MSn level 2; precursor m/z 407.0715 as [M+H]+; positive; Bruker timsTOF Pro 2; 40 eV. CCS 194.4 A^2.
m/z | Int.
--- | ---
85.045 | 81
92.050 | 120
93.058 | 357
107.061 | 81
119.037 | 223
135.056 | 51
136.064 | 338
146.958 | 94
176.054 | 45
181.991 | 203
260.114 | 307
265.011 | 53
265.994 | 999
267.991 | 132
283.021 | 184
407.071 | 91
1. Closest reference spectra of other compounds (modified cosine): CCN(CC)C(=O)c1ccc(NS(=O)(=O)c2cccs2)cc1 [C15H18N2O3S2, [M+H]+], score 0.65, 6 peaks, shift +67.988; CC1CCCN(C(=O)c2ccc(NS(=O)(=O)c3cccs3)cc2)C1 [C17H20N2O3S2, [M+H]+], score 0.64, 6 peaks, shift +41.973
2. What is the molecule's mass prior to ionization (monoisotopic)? 406.0633
3. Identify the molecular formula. C16H17F3N2O3S2
4. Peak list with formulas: 283.021 C11H11N2O3S2+; 265.994 C11H8NO3S2+; 93.058 C6H7N+
5. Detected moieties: amide; aniline nitrogen; sulfonamide; benzene ring; thiophene; trifluoromethyl
6. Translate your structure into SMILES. CCC(CC(F)(F)F)NC(=O)c1ccc(NS(=O)(=O)c2cccs2)cc1
